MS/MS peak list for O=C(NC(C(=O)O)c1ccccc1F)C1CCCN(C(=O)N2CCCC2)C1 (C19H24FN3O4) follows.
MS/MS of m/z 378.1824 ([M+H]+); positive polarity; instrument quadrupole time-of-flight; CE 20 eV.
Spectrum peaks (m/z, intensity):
**Major (30-100%)** 209.129,378.184 [C19H25FN3O4+]
**Moderate (5-30%)** 235.125 [C13H16FN2O+],261.104 [C14H14FN2O2+],307.110 [C15H16FN2O4+]
**Minor (0-5%)** 72.082 [C4H10N+],124.056 [C7H7FN+],263.120 [C14H16FN2O2+],279.116 [C14H16FN2O3+],289.099 [C15H14FN2O3+]
